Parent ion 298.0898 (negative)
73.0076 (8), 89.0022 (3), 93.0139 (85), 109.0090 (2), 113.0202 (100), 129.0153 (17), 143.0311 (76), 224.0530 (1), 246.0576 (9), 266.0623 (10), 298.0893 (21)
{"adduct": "[M-H]-", "neutral_mass": "299.0969", "formula": "C14H15F2NO4", "precursor_ion": "C14H14F2NO4-", "fragments": "266.0623 C13H10F2NO3-; 246.0576 C13H9FNO3-; 143.0311 C7H5F2O-; 129.0153 C6H3F2O-; 113.0202 C6H3F2-; 93.0139 C6H2F-", "rdbe": "7", "smiles": "COc1c(F)ccc(F)c1C(=O)N1CCCC1CC(=O)O", "name": "2-[1-(3,6-difluoro-2-methoxybenzoyl)pyrrolidin-2-yl]acetic acid", "instrument": "Bruker timsTOF Pro 2", "collision_energy": "20/40/60 eV combined", "ccs": "174.6"}
